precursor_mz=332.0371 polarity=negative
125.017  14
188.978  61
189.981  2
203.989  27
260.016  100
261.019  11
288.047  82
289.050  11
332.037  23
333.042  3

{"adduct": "[M-H]-", "formula": "C13H16ClNO5S", "fragments": "288.047 C12H15ClNO3S-; 260.016 C10H11ClNO3S-; 203.989 C7H7ClNO2S-; 188.978 C7H6ClO2S-; 125.017 C7H6Cl-", "groups": "carboxylic acid, alcohol, sulfonamide, benzene ring, pyrrolidine, aryl chloride", "smiles": "Cc1c(Cl)cc(S(=O)(=O)N2CCC(O)C2C)cc1C(=O)O", "instrument": "Bruker timsTOF Pro 2", "collision_energy": "20/40/60 eV combined", "ccs": "167.9"}
